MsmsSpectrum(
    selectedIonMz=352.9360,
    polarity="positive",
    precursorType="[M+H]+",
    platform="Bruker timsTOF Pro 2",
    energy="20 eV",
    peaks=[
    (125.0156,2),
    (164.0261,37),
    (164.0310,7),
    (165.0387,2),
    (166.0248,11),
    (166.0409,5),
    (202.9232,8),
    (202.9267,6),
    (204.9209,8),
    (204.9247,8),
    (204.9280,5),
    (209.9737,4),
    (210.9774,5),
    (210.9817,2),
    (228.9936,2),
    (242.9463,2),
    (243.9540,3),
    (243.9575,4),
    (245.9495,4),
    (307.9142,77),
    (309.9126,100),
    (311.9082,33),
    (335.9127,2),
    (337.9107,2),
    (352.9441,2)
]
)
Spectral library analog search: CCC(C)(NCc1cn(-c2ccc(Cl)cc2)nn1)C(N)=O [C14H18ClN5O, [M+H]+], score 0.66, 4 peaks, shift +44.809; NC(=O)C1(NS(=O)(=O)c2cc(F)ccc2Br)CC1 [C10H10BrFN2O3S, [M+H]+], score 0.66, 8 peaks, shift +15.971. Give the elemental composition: C10H10BrClN2O3S. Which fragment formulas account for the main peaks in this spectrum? 307.9142 C9H8BrClNO2S+. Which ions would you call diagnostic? 125.0156 = chlorobenzyl. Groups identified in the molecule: amide; sulfonamide; benzene ring; aryl chloride; aryl bromide. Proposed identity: 1-(5-bromo-2-chlorobenzenesulfonamido)cyclopropane-1-carboxamide. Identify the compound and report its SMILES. NC(=O)C1(NS(=O)(=O)c2cc(Br)ccc2Cl)CC1.
